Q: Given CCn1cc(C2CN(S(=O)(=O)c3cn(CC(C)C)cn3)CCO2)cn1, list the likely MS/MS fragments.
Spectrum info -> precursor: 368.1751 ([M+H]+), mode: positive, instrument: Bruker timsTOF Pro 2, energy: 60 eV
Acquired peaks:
{"mz_array": [95.060,107.061,109.076,120.056,121.064,121.076,123.092,150.103],
 "intensity_array": [20,24,20,22,19,32,26,100]}
